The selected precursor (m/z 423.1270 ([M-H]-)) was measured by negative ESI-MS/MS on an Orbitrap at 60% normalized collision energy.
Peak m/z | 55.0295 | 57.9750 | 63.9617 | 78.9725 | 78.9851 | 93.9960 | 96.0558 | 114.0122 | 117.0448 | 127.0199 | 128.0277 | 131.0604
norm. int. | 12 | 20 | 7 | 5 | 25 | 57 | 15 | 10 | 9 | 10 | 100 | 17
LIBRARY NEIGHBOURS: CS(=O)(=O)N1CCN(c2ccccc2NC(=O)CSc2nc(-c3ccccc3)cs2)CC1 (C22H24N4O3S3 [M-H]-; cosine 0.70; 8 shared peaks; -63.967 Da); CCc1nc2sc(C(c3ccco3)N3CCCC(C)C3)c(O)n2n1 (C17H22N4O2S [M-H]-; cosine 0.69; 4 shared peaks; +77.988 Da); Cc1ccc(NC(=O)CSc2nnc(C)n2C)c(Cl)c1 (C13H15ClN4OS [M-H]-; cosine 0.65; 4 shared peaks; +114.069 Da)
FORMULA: C17H24N6O3S2
GROUPS: amide, aniline nitrogen, sulfonamide, thioether, benzene ring, piperazine
SMILES: Cc1nnc(SCC(=O)Nc2ccccc2N2CCN(S(C)(=O)=O)CC2)n1C
